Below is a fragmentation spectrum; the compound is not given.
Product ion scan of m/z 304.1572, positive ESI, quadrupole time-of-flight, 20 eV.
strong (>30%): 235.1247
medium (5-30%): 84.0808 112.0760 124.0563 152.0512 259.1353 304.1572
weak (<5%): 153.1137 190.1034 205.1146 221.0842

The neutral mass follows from [M+H]+ as 304.1572 - 1.0073 = 303.1499 Da.
23 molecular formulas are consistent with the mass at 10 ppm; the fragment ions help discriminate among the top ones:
C15H18FN5O +1.3 ppm, 100%
C14H25NO4S -1.7 ppm, 85%
C12H19F2N5O2 -2.5 ppm, 81%
C18H17N5 +5.0 ppm, 69%
The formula C15H18FN5O best accounts for the observed fragments, at +1.3 ppm and RDBE 9.
Fragment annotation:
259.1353 C14H16FN4+, loss of formamide (or NH3 + CO) (CH3NO)
235.1247 C13H16FN2O+, loss of C2H3N3
152.0512 C8H7FNO+, loss of C7H12N4
124.0563 C7H7FN+, loss of C8H12N4O
112.0760 C6H10NO+, loss of C9H9FN4
Solution: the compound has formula C15H18FN5O and SMILES NC(=O)C(c1ccc(F)cc1)N1CCCC1Cn1cncn1.
